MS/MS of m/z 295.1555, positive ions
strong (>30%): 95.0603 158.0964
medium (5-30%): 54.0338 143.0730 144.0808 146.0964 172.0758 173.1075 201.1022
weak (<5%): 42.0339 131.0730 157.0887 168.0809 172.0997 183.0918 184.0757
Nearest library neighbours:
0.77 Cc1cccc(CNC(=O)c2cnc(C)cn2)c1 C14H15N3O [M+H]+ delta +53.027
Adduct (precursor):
[M+H]+
Elemental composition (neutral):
C17H18N4O
Which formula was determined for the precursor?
C17H19N4O+
IHD?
11
Which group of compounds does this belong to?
Organoheterocyclic compounds > Indoles and derivatives > N-alkylindoles
What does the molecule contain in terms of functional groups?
lactam, benzene ring, indole, imidazole
What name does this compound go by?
alosetron
Elucidated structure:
Cc1[nH]cnc1CN1CCc2c(c3ccccc3n2C)C1=O
Instrument:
Orbitrap ID-X
Energy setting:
NCE 60
